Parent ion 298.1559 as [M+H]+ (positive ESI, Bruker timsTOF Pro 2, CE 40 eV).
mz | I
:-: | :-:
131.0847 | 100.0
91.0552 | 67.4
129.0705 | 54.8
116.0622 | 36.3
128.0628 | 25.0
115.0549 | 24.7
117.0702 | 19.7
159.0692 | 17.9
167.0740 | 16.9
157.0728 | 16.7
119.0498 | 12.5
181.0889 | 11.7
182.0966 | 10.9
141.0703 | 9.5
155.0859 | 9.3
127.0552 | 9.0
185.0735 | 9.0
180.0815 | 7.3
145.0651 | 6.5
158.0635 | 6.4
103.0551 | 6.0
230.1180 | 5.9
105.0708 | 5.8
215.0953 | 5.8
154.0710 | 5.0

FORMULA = C17H19N3O2
SMILES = O=C(c1cccc(Cn2ccnc2)c1)N(C1CC1)C1COC1
